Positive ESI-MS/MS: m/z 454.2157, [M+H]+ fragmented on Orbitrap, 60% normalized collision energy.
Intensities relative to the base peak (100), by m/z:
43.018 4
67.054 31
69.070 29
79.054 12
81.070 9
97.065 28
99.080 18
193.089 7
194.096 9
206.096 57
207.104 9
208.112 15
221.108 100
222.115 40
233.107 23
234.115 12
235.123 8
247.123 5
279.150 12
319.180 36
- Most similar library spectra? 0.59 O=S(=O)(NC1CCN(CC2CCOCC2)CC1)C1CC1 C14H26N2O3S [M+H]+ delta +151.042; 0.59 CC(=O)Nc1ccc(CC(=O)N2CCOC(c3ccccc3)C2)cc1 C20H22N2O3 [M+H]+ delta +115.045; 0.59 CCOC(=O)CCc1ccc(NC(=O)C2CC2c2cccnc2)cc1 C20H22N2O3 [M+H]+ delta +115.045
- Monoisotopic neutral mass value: 453.2086
- Molecular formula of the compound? C25H31N3O3S
- Product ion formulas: 319.180 C21H23N2O+; 233.107 C16H13N2+; 221.108 C15H13N2+; 206.096 C15H12N+; 99.080 C6H11O+; 97.065 C6H9O+; 69.070 C5H9+; 67.054 C5H7+
- Which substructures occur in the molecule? sulfone; tertiary amine; aniline nitrogen; benzene ring; indole
- Annotation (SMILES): C1COCCC1CNc1cc(CN2CCS(=O)(=O)CC2)cc2cc(-c3ccccc3)[nH]c12
